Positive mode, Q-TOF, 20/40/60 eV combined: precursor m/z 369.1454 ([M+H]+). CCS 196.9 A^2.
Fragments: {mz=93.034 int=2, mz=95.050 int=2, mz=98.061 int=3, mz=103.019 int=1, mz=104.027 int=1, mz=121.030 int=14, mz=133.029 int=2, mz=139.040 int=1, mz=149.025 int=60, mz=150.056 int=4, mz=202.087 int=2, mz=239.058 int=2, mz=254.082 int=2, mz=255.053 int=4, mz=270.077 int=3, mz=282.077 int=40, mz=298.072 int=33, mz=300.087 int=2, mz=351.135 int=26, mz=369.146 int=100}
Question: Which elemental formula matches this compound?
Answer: C20H20N2O5
Question: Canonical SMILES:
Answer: COc1ccc(C(=O)N2CCCC2)cc1NC(=O)c1ccc(C(=O)O)cc1
